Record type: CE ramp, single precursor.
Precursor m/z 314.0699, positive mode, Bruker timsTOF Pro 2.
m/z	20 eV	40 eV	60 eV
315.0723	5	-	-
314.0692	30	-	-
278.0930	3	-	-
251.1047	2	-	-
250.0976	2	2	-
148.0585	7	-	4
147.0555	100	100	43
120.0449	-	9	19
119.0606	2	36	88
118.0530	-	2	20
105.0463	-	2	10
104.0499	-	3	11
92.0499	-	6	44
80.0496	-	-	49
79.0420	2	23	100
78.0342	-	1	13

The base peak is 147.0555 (C8H7N2O+) when the collision energy is low and 79.0420 (C5H5N+) when it is high.
adduct: [M+H]+
fragments: 147.0555 C8H7N2O+, 120.0449 C7H6NO+, 119.0606 C7H7N2+, 118.0530 C7H6N2+, 104.0499 C7H6N+, 92.0499 C6H6N+, 80.0496 C5H6N+, 79.0420 C5H5N+
formula: C16H12ClN3O2
smiles: Cc1ccc(Cl)cc1NC(=O)c1cc(-c2ccncc2)on1
